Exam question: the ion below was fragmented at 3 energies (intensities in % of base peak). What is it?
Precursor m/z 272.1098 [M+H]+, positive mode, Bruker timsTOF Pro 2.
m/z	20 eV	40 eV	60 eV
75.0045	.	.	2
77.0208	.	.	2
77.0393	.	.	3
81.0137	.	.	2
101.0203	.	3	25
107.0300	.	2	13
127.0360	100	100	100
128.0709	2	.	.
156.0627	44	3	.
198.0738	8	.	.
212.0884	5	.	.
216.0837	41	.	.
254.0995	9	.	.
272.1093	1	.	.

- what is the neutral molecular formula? C13H15F2NO3
- Suggested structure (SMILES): CCC(=O)N(CCC(=O)O)Cc1ccc(F)c(F)c1
